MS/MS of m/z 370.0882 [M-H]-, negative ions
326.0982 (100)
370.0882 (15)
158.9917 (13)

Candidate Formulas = C10H17Cl2F2N9 (+0.7 ppm), C23H14FNO3 (-0.8 ppm), C15H18FN3O5S (+1.0 ppm), C12H19F2N3O6S (-2.1 ppm), C14H23ClFNO5S (-4.0 ppm); 61 CHNOPSFCl formulas within 5 ppm
Formula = C15H18FN3O5S
Rdbe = 8
Smiles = COCCn1nc(C)c(NS(=O)(=O)c2ccc(C(=O)O)c(F)c2)c1C
Instrument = Orbitrap ID-X
Collision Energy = NCE 15
